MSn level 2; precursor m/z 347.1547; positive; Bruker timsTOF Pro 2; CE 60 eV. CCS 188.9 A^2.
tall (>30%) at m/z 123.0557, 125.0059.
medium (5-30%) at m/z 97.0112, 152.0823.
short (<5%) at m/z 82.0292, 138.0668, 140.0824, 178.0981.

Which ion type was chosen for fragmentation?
[M+H]+
Mass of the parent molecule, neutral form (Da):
346.1463
Which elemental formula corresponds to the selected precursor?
C17H23N4O2S+
Which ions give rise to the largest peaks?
152.0823 C7H10N3O+; 125.0059 C6H5OS+; 123.0557 C6H7N2O+; 97.0112 C5H5S+; 82.0292 C4H4NO+
Which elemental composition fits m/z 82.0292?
C4H4NO+
Candidate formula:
C17H22N4O2S
Assigned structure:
COc1nc(C)cc(N2CCC(NC(=O)c3ccc(C)s3)CC2)n1
